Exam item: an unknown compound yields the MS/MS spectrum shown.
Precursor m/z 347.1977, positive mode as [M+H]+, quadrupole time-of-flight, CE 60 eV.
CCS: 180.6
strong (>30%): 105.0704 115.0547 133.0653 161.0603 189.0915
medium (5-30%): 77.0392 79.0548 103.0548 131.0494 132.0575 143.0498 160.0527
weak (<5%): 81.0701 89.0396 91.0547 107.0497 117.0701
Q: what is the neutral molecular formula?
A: C19H26N2O4
Q: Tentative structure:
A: CCOc1cccc2cc(C(C)NC(=O)NC3CCOC(C)C3)oc12
